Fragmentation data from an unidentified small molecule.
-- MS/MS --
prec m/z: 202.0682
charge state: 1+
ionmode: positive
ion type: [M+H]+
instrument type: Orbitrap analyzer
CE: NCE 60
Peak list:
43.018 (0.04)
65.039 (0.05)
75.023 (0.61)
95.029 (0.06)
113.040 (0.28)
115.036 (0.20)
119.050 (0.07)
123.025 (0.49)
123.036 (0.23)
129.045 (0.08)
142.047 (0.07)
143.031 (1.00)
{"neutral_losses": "C2H4O2 (acetic acid) to 142.047", "formula": "C9H9F2NO2", "smiles": "O=C(O)CC(N)c1c(F)cccc1F"}
